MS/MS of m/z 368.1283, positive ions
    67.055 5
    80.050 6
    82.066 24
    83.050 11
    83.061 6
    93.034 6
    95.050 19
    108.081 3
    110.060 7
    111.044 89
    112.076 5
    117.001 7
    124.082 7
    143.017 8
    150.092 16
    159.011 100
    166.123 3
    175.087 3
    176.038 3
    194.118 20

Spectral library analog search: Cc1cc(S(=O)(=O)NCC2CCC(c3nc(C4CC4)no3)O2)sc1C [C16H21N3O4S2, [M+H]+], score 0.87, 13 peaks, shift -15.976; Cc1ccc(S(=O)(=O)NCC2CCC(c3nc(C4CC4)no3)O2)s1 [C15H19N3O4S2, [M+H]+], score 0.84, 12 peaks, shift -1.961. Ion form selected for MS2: [M+H]+. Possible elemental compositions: C12H17F4N7S (+2.2 ppm), C16H21N3O5S (+2.3 ppm), C14H23FNO7P (+3.8 ppm), C11H21F4N3O4S (+5.8 ppm); 96 CHNOPSFCl formulas within 10 ppm. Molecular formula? C16H21N3O5S. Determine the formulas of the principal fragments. 159.011 C6H7O3S+; 95.050 C6H7O+; 82.066 C5H8N+. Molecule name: N-{[(2R,5S)-5-(3-cyclopropyl-1,2,4-oxadiazol-5-yl)oxolan-2-yl]methyl}-2,5-dimethylfuran-3-sulfonamide. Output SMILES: Cc1cc(S(=O)(=O)NCC2CCC(c3nc(C4CC4)no3)O2)c(C)o1. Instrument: Bruker timsTOF Pro 2. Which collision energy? 40 eV. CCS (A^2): 182.4.
